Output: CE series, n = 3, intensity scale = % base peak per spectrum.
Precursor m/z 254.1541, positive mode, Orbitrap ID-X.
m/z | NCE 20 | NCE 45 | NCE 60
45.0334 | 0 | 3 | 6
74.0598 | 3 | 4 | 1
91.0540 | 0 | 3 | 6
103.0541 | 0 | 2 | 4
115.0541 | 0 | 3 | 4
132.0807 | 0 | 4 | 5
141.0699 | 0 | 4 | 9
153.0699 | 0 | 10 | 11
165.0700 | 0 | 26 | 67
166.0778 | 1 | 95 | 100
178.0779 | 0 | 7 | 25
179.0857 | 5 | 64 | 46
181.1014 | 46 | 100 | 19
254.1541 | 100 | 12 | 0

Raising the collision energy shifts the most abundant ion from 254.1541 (C17H20NO+) to 166.0778 (C13H10+).
Q: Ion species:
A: [M+H]+
Q: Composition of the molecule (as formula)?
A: C17H19NO
Q: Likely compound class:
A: Organonitrogen compounds / Amines
Q: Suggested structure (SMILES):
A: CN1CCOC(c2ccccc2)c2ccccc2C1
Q: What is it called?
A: Nefopam
